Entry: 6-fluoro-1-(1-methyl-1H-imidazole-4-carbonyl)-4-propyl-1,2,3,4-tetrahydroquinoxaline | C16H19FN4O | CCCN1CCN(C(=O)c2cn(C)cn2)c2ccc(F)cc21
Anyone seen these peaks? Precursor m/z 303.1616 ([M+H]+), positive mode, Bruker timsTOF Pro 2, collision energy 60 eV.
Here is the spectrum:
Abundant (30-100%): 109.0404
Less abundant (5-30%): 81.0450, 165.0830
Low abundance (0-5%): 150.0597, 137.0525, 164.0748, 124.0565, 145.0767, 149.0519
